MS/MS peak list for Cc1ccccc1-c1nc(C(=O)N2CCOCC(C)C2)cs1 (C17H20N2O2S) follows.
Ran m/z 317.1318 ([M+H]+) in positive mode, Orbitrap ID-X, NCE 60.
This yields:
	220.0428	100%
	174.0372	91%
	173.0296	12%
	147.0263	53%
	142.0652	8%
	141.0573	8%
	140.0495	23%
	134.0185	8%
	130.0651	17%
	116.0494	14%
	84.9742	11%
	56.9793	32%
